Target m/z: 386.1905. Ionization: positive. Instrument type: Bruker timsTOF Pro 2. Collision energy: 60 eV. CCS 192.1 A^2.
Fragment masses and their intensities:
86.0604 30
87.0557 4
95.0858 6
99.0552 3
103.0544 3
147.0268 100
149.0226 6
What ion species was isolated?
[M+H]+
Q: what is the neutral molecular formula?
C21H27N3O2S
Write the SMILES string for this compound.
CC(=O)N1CCN(C(=O)NCc2csc3ccccc23)CC12CCCCC2
